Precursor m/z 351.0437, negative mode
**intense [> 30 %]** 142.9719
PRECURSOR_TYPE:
[M+HCOO]-
Neutral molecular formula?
C12H11ClN6S
From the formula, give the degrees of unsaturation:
10
Structural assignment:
C(CSc1ccc(Cl)cc1)Nc1ccc2nnnn2n1
Instrument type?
Orbitrap ID-X
Which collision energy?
NCE 60%
